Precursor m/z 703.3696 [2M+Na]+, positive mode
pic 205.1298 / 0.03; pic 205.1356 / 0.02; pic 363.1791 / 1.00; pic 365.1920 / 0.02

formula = C19H24N4O2
rdbe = 10
name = N-[(3-cyanophenyl)methyl]-2-oxo-[1,4'-bipiperidine]-1'-carboxamide
smiles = N#Cc1cccc(CNC(=O)N2CCC(N3CCCCC3=O)CC2)c1
instrument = Bruker timsTOF Pro 2
collision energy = 40 eV
ccs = 253.7
